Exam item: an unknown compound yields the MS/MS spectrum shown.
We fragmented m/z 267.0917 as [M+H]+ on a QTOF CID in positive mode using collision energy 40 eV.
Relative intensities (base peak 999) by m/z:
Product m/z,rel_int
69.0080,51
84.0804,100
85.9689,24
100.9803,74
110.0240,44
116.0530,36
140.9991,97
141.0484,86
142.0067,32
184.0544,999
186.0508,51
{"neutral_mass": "266.0837", "precursor_ion": "C11H15N4O2S+", "formula": "C11H14N4O2S", "smiles": "CCCCc1nnc(NC(=O)c2cc(C)on2)s1"}
